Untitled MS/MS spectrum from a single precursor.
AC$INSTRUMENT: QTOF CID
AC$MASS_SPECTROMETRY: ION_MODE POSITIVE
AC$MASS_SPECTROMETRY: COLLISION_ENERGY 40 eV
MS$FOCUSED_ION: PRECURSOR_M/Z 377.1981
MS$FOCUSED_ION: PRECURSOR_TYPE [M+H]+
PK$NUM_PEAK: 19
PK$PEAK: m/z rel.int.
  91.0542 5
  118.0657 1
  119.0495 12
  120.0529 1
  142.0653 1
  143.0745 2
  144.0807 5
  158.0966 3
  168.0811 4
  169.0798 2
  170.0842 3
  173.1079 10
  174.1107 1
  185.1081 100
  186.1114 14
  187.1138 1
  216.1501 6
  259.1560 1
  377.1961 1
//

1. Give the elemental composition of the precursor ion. C22H25N4O2+
2. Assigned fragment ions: 216.1501 C13H18N3+, 185.1081 C12H13N2+, 173.1079 C11H13N2+, 119.0495 C8H7O+, 91.0542 C7H7+
3. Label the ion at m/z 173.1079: C11H13N2+
4. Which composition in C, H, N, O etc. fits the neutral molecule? C22H24N4O2
5. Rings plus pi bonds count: 13
6. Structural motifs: urea; benzene ring; pyrazole
7. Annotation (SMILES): Cc1nn(-c2ccccc2)c(C)c1CN(C)C(=O)NC1COc2ccccc21
